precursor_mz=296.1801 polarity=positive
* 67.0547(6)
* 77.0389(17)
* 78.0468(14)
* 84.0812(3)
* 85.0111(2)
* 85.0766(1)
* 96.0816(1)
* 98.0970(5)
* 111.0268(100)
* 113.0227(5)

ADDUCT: [M+H]+
FORMULA: C15H25N3OS
GROUPS: amide; tertiary amine; piperazine; thiophene
SMILES: C1CN(C)C(C)(C)CN1CC(=O)NCc1ccc(C)s1
INSTRUMENT: Bruker timsTOF Pro 2
COLLISION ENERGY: 60 eV
CCS: 172.6
